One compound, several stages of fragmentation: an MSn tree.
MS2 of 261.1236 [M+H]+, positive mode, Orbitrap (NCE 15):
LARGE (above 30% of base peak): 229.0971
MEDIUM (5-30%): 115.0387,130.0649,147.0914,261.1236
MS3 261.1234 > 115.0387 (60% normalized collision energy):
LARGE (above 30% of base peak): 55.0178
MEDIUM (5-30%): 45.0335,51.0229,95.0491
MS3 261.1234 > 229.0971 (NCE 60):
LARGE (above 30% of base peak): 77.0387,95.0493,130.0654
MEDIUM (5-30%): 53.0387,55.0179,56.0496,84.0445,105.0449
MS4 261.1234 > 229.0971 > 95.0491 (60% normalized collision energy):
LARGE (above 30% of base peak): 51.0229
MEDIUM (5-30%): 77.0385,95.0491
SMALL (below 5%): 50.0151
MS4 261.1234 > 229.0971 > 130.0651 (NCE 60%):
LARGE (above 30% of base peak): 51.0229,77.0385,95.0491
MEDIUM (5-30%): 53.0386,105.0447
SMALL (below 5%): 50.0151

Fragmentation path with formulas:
C14H17N2O3+ -(C9H10N2)-> C5H7O3+
C14H17N2O3+ -(CH4O)-> C13H13N2O2+ -(C4H5NO2)-> C9H8N+
Elemental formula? C14H16N2O3
Tentative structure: COC(=O)CCC(=O)N1CCC(c2ccccc2)=N1
